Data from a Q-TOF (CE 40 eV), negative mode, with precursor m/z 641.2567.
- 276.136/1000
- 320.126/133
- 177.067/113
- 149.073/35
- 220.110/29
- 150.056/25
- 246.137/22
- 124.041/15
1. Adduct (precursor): [2M-H]-
2. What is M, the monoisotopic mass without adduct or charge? 321.1325
3. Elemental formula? C15H19N3O5
4. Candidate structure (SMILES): Cc1cc(C(=O)NC(C)c2nc(C(C)(C)C)no2)oc1C(=O)O
